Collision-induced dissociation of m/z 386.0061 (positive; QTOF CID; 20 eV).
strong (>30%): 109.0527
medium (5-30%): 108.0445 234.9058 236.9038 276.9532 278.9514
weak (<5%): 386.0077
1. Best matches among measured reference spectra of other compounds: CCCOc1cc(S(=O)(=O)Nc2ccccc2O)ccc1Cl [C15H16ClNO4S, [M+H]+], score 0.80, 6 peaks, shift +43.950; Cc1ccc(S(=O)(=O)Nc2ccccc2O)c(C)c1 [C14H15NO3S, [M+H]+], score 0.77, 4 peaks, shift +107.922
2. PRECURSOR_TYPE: [M+H]+
3. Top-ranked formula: C15H16BrNO4S
4. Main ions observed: 276.9532 C9H10BrO3S+; 234.9058 C6H4BrO3S+; 109.0527 C6H7NO+; 108.0445 C6H6NO+
5. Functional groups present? phenol, aniline nitrogen, sulfonamide, benzene ring, aryl bromide
6. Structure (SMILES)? c1ccc(NS(=O)(=O)c2ccc(Br)c(OCCC)c2)c(O)c1
7. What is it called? 4-bromo-N-(2-hydroxyphenyl)-3-propoxybenzene-1-sulfonamide
